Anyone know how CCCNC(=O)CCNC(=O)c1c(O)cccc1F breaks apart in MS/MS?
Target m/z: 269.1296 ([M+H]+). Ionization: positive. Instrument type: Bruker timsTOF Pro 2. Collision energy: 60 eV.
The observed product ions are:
tall, > 30 % at m/z 83.0294 [C5H4F+] 139.0197 [C7H4FO2+].
medium, 5–30 % at m/z 111.0245 [C6H4FO+].
CCS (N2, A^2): 162.3
